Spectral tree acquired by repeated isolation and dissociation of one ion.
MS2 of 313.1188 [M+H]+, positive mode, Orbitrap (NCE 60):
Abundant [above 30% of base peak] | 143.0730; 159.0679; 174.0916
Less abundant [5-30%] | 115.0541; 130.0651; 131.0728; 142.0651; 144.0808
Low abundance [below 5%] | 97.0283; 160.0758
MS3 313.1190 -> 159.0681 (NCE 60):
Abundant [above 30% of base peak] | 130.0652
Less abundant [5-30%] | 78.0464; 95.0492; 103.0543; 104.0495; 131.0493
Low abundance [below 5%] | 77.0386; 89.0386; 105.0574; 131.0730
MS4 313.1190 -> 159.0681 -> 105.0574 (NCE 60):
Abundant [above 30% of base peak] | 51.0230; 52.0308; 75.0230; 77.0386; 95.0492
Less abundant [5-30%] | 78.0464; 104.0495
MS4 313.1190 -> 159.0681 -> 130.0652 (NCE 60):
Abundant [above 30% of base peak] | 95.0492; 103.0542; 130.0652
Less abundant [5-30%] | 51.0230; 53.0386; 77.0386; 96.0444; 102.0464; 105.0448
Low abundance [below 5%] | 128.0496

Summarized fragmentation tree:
C17H17N2O4+ -(C7H8NO3)-> C10H9NO+ -(C3H2O)-> C7H7N+
C17H17N2O4+ -(C7H8NO3)-> C10H9NO+ -(CHO)-> C9H8N+
1. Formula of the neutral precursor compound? C17H16N2O4
2. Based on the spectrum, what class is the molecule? Indoles and derivatives / Indoles
3. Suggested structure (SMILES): COc1ccc2[nH]cc(CCNC(=O)c3cc(=O)cco3)c2c1
4. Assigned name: Piromelatine
